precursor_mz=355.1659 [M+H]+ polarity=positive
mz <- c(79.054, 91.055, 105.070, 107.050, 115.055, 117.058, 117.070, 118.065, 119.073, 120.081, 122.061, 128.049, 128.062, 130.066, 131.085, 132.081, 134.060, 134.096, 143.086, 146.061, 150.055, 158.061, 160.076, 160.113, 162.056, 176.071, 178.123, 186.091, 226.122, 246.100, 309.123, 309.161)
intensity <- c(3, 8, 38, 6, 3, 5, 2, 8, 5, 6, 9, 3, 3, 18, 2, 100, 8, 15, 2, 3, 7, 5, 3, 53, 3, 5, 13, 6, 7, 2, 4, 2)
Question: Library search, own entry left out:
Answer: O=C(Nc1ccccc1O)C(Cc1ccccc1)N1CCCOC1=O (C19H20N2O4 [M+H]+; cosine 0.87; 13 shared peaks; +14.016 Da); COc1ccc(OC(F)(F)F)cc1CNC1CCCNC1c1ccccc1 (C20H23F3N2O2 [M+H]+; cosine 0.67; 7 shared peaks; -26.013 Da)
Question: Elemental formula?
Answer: C20H22N2O4
Question: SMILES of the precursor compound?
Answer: Cc1ccc(O)c(NC(=O)C(Cc2ccccc2)N2CCCOC2=O)c1
Question: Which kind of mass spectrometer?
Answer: Bruker timsTOF Pro 2
Question: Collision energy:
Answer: 40 eV
Question: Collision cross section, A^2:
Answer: 182.2
